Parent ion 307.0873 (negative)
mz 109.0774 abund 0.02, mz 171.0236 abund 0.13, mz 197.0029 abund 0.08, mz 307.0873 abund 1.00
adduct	[M-H]-
formula	C13H16N4O3S
fragments	197.0029 C7H5N2O3S-, 171.0236 C6H7N2O2S-
smiles	CCn1ncc(C(=O)Nc2ccc(S(N)(=O)=O)cc2)c1C
instrument	Orbitrap ID-X
collision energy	NCE 20%
